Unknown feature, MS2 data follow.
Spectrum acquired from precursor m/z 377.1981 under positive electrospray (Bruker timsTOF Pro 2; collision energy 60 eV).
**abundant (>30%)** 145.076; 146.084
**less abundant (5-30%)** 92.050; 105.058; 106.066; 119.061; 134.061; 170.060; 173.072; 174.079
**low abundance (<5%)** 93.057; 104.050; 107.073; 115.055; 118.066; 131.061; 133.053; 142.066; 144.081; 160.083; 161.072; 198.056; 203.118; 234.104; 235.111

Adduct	[M+H]+
Formula	C22H24N4O2
Groups	amide, aniline nitrogen, benzene ring, pyridine, pyrrolidine, pyrimidine
Smiles	Cc1c(NCc2cc(=O)n3cccc(C)c3n2)cccc1C(=O)N1CCCC1
